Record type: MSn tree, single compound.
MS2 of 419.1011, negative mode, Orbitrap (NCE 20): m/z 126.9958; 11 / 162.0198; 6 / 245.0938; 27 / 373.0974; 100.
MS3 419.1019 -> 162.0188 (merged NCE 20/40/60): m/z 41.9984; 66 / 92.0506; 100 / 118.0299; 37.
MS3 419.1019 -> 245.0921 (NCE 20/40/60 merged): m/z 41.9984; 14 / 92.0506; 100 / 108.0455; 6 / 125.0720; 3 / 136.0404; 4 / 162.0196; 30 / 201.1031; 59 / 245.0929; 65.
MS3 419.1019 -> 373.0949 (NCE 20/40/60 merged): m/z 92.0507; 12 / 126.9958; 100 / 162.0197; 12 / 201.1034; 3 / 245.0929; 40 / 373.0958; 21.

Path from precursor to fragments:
C20H20ClN2O6- -(C12H16ClNO3)-> C8H4NO3-
C20H20ClN2O6- -(C7H7ClO3)-> C13H13N2O3-
C20H20ClN2O6- -(CH2O2)-> C19H18ClN2O4-
Adduct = [M+HCOO]-
Formula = C19H19ClN2O4
Smiles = O=C(O)c1cccc(NC(=O)N2CCC(Oc3ccccc3Cl)CC2)c1
